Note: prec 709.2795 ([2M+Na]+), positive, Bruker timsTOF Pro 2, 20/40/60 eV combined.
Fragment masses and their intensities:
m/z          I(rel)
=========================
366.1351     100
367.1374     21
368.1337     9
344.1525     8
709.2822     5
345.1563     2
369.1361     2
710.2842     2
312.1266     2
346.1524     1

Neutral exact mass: 343.1453. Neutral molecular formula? C16H25NO5S. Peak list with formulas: 366.1351 C16H25NNaO5S+. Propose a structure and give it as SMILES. COC(=O)C1CCCCC1S(=O)(=O)N1CC2CC3CC2C1C3O. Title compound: methyl 2-({2-hydroxy-4-azatricyclo[4.2.1.0,3,7]nonan-4-yl}sulfonyl)cyclohexane-1-carboxylate.
